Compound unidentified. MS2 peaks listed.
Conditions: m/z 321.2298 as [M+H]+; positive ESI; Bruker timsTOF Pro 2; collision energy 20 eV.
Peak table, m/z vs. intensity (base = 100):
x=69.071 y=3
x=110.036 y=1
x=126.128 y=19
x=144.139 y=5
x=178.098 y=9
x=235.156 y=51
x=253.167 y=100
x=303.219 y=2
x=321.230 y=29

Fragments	253.167 C12H21N4O2+, 235.156 C12H19N4O+, 178.098 C9H12N3O+, 144.139 C8H18NO+, 126.128 C8H16N+
Formula	C17H28N4O2
Groups	urea; morpholine; pyrazole
Smiles	CC(C1CC1)n1cc(NC(=O)N2CC(C)(C)OC(C)(C)C2)cn1
Name	N-[1-(1-cyclopropylethyl)-1H-pyrazol-4-yl]-2,2,6,6-tetramethylmorpholine-4-carboxamide
